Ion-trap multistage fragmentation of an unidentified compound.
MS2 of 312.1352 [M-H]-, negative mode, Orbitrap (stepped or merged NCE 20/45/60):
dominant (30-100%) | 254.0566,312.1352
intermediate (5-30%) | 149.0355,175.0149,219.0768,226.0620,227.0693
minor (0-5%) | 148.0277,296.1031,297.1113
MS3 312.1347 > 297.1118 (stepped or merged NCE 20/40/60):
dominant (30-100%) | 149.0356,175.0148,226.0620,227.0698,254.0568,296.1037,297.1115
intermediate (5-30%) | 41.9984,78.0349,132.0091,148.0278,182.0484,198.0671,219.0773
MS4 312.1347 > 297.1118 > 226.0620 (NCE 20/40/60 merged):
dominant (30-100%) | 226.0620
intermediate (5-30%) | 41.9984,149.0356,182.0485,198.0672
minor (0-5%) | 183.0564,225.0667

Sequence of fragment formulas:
C17H18N3O3- -(CH3)-> C16H15N3O3- -(C4H7O)-> C12H8N3O2-
1. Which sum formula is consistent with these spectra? C17H19N3O3
2. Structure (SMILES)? c1ccncc1C(=O)Nc1ccc(NC(=O)C(C)C)c(OC)c1
